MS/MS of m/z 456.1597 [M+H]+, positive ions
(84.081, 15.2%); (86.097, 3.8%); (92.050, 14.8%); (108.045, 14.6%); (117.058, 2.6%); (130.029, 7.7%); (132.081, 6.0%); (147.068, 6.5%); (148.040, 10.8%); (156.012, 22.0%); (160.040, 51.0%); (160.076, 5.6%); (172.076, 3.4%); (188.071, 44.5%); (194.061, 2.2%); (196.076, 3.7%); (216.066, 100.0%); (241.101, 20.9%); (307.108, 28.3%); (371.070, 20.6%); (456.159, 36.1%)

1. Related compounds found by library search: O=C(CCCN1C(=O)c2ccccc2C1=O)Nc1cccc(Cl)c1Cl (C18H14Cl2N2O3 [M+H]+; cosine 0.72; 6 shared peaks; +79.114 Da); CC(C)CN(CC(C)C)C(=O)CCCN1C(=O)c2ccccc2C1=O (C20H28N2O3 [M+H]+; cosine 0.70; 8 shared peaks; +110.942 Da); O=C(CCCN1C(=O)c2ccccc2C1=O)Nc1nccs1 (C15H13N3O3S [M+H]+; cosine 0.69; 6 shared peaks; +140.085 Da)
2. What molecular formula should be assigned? C23H25N3O5S
3. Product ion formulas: 371.070 C18H15N2O5S+; 307.108 C18H15N2O3+; 216.066 C12H10NO3+; 188.071 C11H10NO2+; 160.040 C9H6NO2+; 156.012 C6H6NO2S+; 92.050 C6H6N+; 84.081 C5H10N+
4. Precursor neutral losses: C5H11N (piperidine) to 371.070
5. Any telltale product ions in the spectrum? 84.081 = tetrahydropyridinium (piperidine type)
6. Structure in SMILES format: C1CCCN(S(=O)(=O)c2ccc(NC(=O)CCCN3C(=O)c4ccccc4C3=O)cc2)C1
7. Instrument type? Bruker timsTOF Pro 2
8. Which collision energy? 20/40/60 eV combined
9. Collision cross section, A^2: 216.2
